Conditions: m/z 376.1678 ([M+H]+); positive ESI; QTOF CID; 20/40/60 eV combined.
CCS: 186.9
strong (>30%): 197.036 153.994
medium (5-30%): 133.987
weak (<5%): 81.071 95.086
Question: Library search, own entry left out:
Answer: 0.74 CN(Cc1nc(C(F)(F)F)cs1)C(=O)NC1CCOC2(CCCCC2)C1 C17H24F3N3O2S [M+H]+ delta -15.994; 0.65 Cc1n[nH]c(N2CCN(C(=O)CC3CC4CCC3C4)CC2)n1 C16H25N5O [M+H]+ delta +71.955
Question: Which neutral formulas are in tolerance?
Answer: C19H22FN3O4 (+2.9 ppm), C17H24F3N3OS (+3.5 ppm), C18H30ClNO3S (-7.9 ppm); 84 CHNOPSFCl formulas within 10 ppm
Question: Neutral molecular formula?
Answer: C17H24F3N3OS
Question: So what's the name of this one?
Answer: 3-methyl-1-{spiro[4.5]decan-1-yl}-3-{[4-(trifluoromethyl)-1,3-thiazol-2-yl]methyl}urea
Question: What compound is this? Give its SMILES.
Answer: CN(Cc1nc(C(F)(F)F)cs1)C(=O)NC1CCCC12CCCCC2
